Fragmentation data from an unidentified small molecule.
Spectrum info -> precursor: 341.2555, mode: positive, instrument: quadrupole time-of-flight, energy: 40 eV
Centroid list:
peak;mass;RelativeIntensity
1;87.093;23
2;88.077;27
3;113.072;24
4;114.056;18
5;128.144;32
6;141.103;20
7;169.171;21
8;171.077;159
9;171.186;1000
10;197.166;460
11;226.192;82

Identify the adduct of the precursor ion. [M+H]+. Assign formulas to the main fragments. 226.192 C12H24N3O+, 197.166 C11H21N2O+, 171.186 C10H23N2+, 171.077 C7H11N2O3+, 128.144 C8H18N+. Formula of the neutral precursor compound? C17H32N4O3. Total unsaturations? 4. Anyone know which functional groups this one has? amide; tertiary amine; urea; piperazine; morpholine. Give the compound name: 4-(3,3-dimethylbutyl)-N-[2-(morpholin-4-yl)-2-oxoethyl]piperazine-1-carboxamide. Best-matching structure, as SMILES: CC(C)(C)CCN1CCN(C(=O)NCC(=O)N2CCOCC2)CC1.
